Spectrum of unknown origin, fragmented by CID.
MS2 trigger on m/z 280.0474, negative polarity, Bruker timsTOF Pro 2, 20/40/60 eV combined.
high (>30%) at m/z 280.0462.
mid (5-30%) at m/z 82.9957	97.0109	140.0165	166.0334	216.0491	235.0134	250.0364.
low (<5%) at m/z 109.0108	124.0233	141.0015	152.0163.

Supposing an [M-H]- ion, M works out to 280.0474 + 1.0073 = 281.0547 Da.
Formula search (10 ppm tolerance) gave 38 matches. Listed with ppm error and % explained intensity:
C13H15NO2S2 +0.9 ppm, 100%
C8H7F4N5O2 +3.9 ppm, 100%
C9H15NO7S -8.0 ppm, 100%
C7H11F4NO6 +8.6 ppm, 100%
C7H9F2N5O5 -8.9 ppm, 100%
Coverage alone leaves C13H15NO2S2 and C8H7F4N5O2 tied. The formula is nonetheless C13H15NO2S2 (+0.9 ppm, RDBE 7).
Key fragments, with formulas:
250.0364 C12H12NOS2-, loss of formaldehyde (CH2O)
166.0334 C8H8NOS-, loss of C5H6OS
140.0165 C6H6NOS-, loss of C7H8OS
97.0109 C5H5S-, loss of C8H9NO2S
82.9957 C4H3S-, loss of C9H11NO2S
Cleaved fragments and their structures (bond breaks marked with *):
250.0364 *CC(NC(=O)c1cscc1C)c1cccs1
140.0165 *NC(=O)c1cscc1C
97.0109 *c1cscc1C
82.9957 *c1cccs1
The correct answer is N-[3-hydroxy-1-(thiophen-2-yl)propyl]-4-methylthiophene-3-carboxamide, C13H15NO2S2, SMILES Cc1cscc1C(=O)NC(CCO)c1cccs1.
